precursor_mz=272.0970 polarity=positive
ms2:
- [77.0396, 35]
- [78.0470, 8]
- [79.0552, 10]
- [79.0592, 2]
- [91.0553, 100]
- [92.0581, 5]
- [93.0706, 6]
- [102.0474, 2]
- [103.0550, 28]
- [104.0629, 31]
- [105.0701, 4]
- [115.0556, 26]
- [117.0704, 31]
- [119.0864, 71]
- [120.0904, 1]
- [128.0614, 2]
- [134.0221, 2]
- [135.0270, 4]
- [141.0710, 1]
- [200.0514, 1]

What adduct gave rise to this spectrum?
[M+H]+
Composition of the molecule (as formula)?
C13H13N5S
What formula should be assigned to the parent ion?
C13H14N5S+
Which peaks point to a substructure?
91.0553 = benzyl/tropylium; 77.0396 = phenyl
Groups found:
thioether, benzene ring
Translate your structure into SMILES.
Cc1ccc(C)c(CSc2ccc3nnnn3n2)c1
MS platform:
Bruker timsTOF Pro 2
Which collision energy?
60 eV
Collision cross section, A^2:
167.9
